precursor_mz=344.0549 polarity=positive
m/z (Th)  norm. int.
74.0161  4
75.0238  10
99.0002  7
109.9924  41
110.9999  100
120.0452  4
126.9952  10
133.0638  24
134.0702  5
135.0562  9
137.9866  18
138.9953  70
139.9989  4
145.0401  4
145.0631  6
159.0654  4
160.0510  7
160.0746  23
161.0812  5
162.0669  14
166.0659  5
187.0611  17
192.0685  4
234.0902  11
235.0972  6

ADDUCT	[M+H]+
CANDIDATE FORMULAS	C8H16Cl2N7O2P (-1.1 ppm), C15H10ClN5O3 (+1.2 ppm), C9H15Cl2N5O5 (+7.6 ppm), C12H9F3N5O2P (+8.8 ppm); 110 CHNOPSFCl formulas within 10 ppm
FORMULA	C15H10ClN5O3
RDBE	13
SMILES	O=C(Nc1ccc(-c2nnc[nH]2)cc1)c1cc(Cl)cc([N+](=O)[O-])c1
INSTRUMENT	Bruker timsTOF Pro 2
COLLISION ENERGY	60 eV
CCS	191.5
